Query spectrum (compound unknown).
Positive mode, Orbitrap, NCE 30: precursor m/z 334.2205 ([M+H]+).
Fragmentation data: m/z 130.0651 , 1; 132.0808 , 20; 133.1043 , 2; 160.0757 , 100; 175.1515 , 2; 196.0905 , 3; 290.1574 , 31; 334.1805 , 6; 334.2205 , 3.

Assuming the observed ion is [M+H]+, M is 334.2205 - 1.0073 = 333.2132 Da.
The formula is C19H31NO2Si (+2.5 ppm, RDBE 6).
Major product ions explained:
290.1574 C16H24NO2Si+, loss of C3H8
160.0757 C10H10NO+, loss of C9H22OSi
132.0808 C9H10N+, loss of C10H22O2Si
These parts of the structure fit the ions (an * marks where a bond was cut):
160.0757 *C1CCCC(=O)c2cccnc21
Taken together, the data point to CC(C)[Si](OC1CCCC(=O)c2cccnc21)(C(C)C)C(C)C (C19H31NO2Si).
